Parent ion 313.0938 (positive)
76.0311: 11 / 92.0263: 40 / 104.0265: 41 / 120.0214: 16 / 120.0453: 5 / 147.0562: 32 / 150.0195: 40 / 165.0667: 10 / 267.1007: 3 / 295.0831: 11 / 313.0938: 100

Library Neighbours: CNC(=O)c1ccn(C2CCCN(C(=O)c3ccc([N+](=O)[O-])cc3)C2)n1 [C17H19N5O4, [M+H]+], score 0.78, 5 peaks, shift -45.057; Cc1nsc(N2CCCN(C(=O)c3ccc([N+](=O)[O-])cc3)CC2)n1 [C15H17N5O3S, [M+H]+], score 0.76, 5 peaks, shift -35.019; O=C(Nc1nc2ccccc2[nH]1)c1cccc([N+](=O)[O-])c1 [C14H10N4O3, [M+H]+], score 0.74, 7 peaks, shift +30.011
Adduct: [M+H]+
Formula: C15H12N4O4
Smiles: Cc1oc2ncnc(NC(=O)c3ccc([N+](=O)[O-])cc3)c2c1C
Instrument: Bruker timsTOF Pro 2
Collision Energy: stepped 20/40/60 eV
Ccs: 171.6
